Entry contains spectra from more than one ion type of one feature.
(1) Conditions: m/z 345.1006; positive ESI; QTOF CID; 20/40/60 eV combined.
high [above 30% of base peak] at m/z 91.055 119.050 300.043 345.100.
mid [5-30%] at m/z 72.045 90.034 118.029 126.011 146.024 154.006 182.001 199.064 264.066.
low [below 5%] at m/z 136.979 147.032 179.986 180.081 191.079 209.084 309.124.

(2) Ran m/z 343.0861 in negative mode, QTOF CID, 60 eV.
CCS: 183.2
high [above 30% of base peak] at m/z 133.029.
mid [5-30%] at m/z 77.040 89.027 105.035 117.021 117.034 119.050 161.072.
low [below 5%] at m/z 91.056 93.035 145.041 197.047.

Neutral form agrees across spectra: 344.0933 from 345.1006 as [M+H]+; 344.0934 from 343.0861 as [M-H]-.
{"formula": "C18H17ClN2O3", "fragments": "from the [M-H]- precursor, 161.072 C9H9N2O-, 133.029 C8H5O2-, 119.050 C8H7O-, 89.027 C6H3N-, 77.040 C6H5-", "smiles": "CN(C)C(=O)c1ccc(Cl)c(NC(=O)C2COc3ccccc32)c1"}
